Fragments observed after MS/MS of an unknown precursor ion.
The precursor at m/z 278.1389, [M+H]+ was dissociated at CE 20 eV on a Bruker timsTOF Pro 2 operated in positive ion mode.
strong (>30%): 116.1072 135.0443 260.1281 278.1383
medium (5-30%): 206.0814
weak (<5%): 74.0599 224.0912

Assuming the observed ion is [M+H]+, M is 278.1389 - 1.0073 = 277.1316 Da.
Candidates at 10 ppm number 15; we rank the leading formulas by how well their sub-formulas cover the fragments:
C15H19NO4 +0.8 ppm, 100%
C10H20ClN5O2 +3.9 ppm, 84%
C9H20N5O3P +4.5 ppm, 84%
Most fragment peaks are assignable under C15H19NO4, so it is kept (+0.8 ppm, RDBE 7).
Interpreting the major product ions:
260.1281 C15H18NO3+, loss of water (H2O)
224.0912 C11H14NO4+, loss of C4H6
206.0814 C11H12NO3+, loss of C4H8O
135.0443 C8H7O2+, loss of C7H13NO2
116.1072 C6H14NO+, loss of C9H6O3
Answer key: 3-[2-(5-methyl-1,4-oxazepan-4-yl)-2-oxoethyl]benzoic acid (C15H19NO4); SMILES C(=O)(Cc1cccc(C(=O)O)c1)N1CCOCCC1C
